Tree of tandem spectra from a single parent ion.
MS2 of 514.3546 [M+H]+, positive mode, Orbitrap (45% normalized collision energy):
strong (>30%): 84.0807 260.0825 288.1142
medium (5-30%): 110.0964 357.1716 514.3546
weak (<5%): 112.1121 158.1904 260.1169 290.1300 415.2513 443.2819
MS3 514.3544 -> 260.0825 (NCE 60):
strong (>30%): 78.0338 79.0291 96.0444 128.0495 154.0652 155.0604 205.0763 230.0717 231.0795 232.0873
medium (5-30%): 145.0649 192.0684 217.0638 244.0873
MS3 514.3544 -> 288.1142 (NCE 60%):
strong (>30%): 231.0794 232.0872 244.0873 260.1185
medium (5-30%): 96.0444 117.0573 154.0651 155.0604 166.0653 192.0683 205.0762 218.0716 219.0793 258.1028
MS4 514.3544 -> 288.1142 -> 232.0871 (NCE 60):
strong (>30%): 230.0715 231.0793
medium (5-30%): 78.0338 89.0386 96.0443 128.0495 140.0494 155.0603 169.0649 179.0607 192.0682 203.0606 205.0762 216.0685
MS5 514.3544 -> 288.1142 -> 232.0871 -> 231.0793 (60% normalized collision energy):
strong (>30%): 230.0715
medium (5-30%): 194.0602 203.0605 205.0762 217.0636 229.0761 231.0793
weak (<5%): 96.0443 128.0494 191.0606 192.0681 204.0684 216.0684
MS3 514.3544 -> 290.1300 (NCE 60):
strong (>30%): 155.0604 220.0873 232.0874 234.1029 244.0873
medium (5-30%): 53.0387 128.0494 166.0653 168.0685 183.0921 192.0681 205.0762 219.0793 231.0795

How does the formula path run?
C32H44N5O+ -(C16H34N2)-> C16H10N3O+
C32H44N5O+ -(C14H30N2)-> C18H14N3O+ -(C3H4O)-> C15H10N3+ -(H)-> C15H9N3+
C32H44N5O+ -(C14H28N2)-> C18H16N3O+
- What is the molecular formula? C32H43N5O
- Structure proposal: CC(C)CCN(CCC(C)C)C(=O)c1ccc2nc(-c3ccc(C#N)cc3)c(CCCN3CCCC3)n2c1
